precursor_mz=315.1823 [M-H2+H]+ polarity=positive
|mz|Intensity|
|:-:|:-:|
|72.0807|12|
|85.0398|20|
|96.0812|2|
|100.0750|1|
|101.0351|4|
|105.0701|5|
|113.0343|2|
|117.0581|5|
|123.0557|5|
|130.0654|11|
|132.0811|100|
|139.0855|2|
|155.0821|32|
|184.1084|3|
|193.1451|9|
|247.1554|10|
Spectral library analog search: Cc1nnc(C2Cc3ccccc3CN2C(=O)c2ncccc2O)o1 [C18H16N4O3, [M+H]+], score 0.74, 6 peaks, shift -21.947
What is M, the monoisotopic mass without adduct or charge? 316.1899
Write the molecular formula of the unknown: C17H24N4O2
Anyone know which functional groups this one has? amide, tertiary amine, urea, benzene ring
Which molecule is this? N-[2-methyl-2-(1,2,3,4-tetrahydroisoquinolin-2-yl)propyl]-2-oxoimidazolidine-4-carboxamide
In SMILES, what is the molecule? c1cccc2c1CCN(C(C)(C)CNC(=O)C1CNC(=O)N1)C2
Which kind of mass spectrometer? Bruker timsTOF Pro 2
Collision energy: 40 eV
Collision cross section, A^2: 168.9
